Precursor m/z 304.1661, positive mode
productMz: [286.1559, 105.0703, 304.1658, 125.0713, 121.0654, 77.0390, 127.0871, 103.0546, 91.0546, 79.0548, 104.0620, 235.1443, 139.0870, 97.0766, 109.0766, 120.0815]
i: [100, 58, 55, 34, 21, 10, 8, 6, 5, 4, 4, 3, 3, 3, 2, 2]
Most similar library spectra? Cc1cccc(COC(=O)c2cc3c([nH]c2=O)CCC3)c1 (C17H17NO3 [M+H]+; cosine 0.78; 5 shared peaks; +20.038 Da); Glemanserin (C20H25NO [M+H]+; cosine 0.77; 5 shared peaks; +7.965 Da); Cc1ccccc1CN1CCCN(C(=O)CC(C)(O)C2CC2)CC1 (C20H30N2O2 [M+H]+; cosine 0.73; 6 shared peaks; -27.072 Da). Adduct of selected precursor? [M+H]+. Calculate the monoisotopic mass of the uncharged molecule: 303.1583. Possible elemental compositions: C9H21N9OS (-0.5 ppm), C16H21N3O3 (+1.8 ppm), C14H23F2N3S (+2.5 ppm), C10H22N7O2P (+5.2 ppm), C14H20F3N3O (+9.8 ppm); 20 CHNOPSFCl formulas within 10 ppm. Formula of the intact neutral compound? C16H21N3O3. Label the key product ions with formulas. 286.1559 C16H20N3O2+; 125.0713 C6H9N2O+; 121.0654 C8H9O+; 105.0703 C8H9+; 77.0390 C6H5+. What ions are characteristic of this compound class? 91.0546 = benzyl/tropylium, 77.0390 = phenyl. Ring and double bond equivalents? 8. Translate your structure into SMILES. Cc1nn(C)c(C)c1OCC(=O)NCc1cccc(CO)c1. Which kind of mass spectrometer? Bruker timsTOF Pro 2. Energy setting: 20/40/60 eV combined. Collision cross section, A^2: 160.2.
